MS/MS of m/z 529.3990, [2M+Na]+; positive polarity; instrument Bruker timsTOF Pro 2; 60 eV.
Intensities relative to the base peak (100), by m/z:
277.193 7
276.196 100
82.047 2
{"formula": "C15H27NO2"}
